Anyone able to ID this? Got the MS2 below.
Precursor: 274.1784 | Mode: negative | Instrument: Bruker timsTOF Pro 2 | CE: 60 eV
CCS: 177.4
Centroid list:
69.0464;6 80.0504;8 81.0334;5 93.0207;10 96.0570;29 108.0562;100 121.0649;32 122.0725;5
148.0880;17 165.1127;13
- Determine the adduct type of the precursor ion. [M-H]-
- Deduce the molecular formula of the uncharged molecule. C13H21N7
- Structure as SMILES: CCn1ncnc1CN1CCCCC1c1n[nH]c(C)n1
